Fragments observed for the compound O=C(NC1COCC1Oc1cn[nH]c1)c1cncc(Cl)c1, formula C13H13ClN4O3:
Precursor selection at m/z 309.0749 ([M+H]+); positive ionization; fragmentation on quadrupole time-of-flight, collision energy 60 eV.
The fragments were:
strong (>30%): 76.0181 [C5H2N+] 111.9952 [C5H3ClN+]
medium (5-30%): 78.0340 [C5H4N+] 84.9839 139.9900 [C6H3ClNO+] 140.0272
Collision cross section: 172.2
